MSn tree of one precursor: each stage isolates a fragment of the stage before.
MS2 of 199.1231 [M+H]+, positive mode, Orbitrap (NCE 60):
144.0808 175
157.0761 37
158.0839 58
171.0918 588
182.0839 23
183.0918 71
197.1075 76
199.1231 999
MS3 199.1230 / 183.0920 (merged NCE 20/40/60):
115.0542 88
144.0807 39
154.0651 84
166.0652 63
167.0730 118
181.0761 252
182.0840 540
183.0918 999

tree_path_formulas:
C13H15N2+, minus CH4 gives C12H11N2+
{"formula": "C13H14N2", "class": "Organoheterocyclic compounds > Quinolines and derivatives > Benzoquinolines", "name": "Tacrine", "smiles": "c1cccc2nc3c(c(N)c12)CCCC3"}
